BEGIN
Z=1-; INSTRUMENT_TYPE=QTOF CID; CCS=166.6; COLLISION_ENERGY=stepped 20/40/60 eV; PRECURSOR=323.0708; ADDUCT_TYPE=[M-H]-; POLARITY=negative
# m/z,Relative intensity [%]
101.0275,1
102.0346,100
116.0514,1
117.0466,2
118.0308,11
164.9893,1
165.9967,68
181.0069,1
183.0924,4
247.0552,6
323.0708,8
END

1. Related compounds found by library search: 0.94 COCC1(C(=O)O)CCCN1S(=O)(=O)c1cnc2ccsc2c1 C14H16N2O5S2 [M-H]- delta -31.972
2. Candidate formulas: C14H16N2O5S (+0.3 ppm), C11H14F6O4 (-4.8 ppm), C12H15F3N2O3S (+7.8 ppm); 89 CHNOPSFCl formulas within 10 ppm
3. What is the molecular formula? C14H16N2O5S
4. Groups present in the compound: carboxylic acid, methoxy, nitrile, sulfonamide, benzene ring, pyrrolidine
5. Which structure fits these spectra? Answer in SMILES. COCC1(C(=O)O)CCCN1S(=O)(=O)c1ccccc1C#N
